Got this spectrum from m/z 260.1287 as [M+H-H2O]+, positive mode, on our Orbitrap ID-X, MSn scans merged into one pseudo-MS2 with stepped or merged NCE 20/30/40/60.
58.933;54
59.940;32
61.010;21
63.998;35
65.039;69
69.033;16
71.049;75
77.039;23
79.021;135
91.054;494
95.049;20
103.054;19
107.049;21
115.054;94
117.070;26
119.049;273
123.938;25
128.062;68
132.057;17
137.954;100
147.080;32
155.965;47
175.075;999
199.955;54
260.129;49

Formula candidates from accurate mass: C8H19N7O2S (-0.4 ppm), C12H20FNO5 (-2.0 ppm), C15H19NO4 (+2.1 ppm); 6 CHNOPSFCl formulas within 5 ppm. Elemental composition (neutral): C15H19NO4. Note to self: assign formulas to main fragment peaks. 175.075 C11H11O2+, 119.049 C8H7O+, 115.054 C9H7+, 91.054 C7H7+, 71.049 C4H7O+. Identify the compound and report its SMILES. C(C)(CNC(=O)c1cccc(C2CCOC2)c1)C(=O)O.
